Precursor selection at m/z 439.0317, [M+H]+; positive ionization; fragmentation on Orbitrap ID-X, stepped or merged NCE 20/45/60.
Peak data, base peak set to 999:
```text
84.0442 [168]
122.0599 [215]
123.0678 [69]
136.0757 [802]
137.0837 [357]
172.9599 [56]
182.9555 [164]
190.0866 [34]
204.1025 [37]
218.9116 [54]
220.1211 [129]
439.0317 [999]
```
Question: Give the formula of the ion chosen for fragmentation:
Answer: C18H20BrN2O4S+
Question: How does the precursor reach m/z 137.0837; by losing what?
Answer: C10H9BrNO3S
Question: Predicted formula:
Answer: C18H19BrN2O4S
Question: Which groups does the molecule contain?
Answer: lactam; methoxy; sulfonamide; benzene ring; aryl bromide
Question: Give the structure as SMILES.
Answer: COc1ccc(N2CC(CNS(=O)(=O)c3ccc(Br)cc3)CC2=O)cc1
